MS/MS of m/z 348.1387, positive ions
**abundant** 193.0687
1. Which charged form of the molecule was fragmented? [M+H]+
2. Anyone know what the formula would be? C17H21N3O3S
3. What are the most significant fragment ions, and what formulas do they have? 193.0687 C11H13OS+
4. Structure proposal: O=C(c1csc(C2CCCCC2)c1)N1CCOCC1c1ncon1
5. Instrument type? Bruker timsTOF Pro 2
6. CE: 40 eV
7. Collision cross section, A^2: 249.3
